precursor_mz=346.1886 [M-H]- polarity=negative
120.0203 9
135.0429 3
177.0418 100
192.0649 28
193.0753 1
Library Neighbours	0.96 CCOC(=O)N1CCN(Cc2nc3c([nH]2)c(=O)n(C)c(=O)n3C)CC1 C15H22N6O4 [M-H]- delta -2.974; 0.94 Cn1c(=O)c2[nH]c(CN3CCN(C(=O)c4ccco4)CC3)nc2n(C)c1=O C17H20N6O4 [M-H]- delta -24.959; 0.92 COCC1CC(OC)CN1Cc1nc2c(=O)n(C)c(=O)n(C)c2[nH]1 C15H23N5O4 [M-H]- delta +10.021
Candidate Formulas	C17H25N5O3 (+0.4 ppm), C9H27ClFN9O2 (-0.4 ppm), C11H26N9O2P (+3.4 ppm), C15H30N3O4P (-4.4 ppm), C16H30ClN3O3 (-4.9 ppm); 22 CHNOPSFCl formulas within 10 ppm
Formula	C17H25N5O3
Fragments	177.0418 C7H5N4O2-
Smiles	Cn1c(=O)c2nc(CN3CCCC(OCC4CC4)C3)[nH]c2n(C)c1=O
Instrument	Bruker timsTOF Pro 2
Collision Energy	60 eV
Ccs	187.0
